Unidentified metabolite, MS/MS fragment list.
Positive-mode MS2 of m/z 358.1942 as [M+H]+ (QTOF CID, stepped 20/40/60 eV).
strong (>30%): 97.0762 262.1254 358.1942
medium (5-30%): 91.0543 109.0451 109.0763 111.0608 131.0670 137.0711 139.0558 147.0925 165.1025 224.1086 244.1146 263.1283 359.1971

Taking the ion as [M+H]+, the neutral mass is 358.1942 - 1.0073 = 357.1869 Da.
Elemental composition C17H25F2N3O3 (+1.5 ppm, RDBE 6), picked from 47 formulas within 10 ppm.
My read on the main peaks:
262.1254 C12H18F2NO3+, loss of C5H8N2
244.1146 C12H16F2NO2+, loss of C5H10N2O
139.0558 C8H8FO+, loss of C9H18FN3O2
131.0670 C7H9F2+, loss of C10H17N3O3
111.0608 C7H8F+, loss of C10H18FN3O3
109.0763 C6H9N2+, loss of C11H17F2NO3
97.0762 C5H9N2+, loss of C12H17F2NO3
Structural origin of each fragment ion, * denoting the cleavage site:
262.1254 *C1OCCC1NC(=O)C(F)(F)C1(O)CCCCC1
244.1146 *C1OCCC1NC(=O)C(F)(F)C1(*)CCCCC1
131.0670 *C(F)(F)C1(*)CCCCC1
109.0763 *C(*)c1cn(C)nc1C
Structure: n1(C)cc(C2OCCC2NC(=O)C(F)(F)C2(O)CCCCC2)c(C)n1 (C17H25F2N3O3).
